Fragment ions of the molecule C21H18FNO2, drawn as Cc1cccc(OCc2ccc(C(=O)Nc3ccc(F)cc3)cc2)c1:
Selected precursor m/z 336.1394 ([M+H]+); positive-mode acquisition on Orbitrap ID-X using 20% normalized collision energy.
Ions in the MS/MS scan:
118.042 5 C8H6O+
185.074 3
200.087 2 C13H11FN+
213.069 5
225.091 2 C15H13O2+
228.082 100 C14H11FNO+
229.090 24 C14H12FNO+
336.139 63 C21H19FNO2+
